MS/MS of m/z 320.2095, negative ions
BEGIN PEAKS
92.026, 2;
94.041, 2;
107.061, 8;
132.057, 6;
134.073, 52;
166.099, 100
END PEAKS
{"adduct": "[M-H]-", "candidate_formulas": "C16H27N5O2 (+0.9 ppm), C13H28FN5O3 (-2.6 ppm), C11H28ClN9 (+3.6 ppm), C15H32ClN3O2 (-4.8 ppm), C15H31NO6 (+5.1 ppm); 10 CHNOPSFCl formulas within 10 ppm", "formula": "C16H27N5O2", "precursor_ion": "C16H26N5O2-", "smiles": "COC1CC(c2ncc[nH]2)N(CCC(=O)N2CCN(C)CC2)C1", "instrument": "Bruker timsTOF Pro 2", "collision_energy": "40 eV", "ccs": "178.4"}
